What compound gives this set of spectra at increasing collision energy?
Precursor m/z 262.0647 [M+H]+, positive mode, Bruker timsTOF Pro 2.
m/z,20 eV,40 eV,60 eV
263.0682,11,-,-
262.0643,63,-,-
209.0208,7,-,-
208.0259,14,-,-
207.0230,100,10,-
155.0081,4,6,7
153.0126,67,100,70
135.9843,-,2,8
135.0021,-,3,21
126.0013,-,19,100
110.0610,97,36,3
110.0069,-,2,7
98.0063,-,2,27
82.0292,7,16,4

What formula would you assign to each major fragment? 207.0230 C9H7N2O2S+, 153.0126 C6H5N2OS+, 135.0021 C6H3N2S+, 110.0610 C6H8NO+, 82.0292 C4H4NO+. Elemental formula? C12H11N3O2S. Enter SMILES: C#CCNC(=O)CCn1cnc2sccc2c1=O.
